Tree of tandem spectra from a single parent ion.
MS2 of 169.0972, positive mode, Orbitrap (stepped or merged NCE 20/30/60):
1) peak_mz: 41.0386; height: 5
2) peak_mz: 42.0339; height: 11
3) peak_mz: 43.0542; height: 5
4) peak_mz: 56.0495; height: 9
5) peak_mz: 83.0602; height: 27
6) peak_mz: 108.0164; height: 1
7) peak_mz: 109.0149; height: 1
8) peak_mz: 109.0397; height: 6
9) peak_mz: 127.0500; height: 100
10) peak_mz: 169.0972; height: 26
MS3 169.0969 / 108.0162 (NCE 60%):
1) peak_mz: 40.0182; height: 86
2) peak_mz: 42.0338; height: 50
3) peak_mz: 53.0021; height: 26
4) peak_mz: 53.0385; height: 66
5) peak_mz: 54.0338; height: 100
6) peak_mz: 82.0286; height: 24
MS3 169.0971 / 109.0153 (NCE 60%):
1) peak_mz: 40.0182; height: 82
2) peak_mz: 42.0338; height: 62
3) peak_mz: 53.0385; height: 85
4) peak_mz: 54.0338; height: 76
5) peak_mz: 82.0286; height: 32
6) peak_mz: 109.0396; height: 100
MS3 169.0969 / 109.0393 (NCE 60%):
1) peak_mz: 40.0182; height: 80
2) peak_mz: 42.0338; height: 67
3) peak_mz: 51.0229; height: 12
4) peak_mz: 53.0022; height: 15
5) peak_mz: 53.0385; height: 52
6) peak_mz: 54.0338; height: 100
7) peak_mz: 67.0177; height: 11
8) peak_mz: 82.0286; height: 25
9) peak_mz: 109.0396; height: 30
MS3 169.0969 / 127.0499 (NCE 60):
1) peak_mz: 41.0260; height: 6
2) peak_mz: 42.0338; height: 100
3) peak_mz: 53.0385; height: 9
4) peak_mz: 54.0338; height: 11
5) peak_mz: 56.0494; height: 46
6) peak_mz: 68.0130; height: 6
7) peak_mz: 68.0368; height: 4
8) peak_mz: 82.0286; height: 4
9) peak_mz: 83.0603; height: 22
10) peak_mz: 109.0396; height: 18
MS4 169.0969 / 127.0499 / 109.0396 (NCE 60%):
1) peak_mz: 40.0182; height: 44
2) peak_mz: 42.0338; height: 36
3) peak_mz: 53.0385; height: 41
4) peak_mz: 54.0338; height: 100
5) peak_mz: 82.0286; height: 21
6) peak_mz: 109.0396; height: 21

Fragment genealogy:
C8H13N2O2+, minus C3H10N gives C5H3NO2+
C8H13N2O2+, minus C3H8O gives C5H5N2O+
C8H13N2O2+, minus C3H6 gives C5H7N2O2+, minus H2O gives C5H5N2O+
adduct	[M+H]+
formula	C8H12N2O2
smiles	Cc1c(C(=O)O)cnn1C(C)C
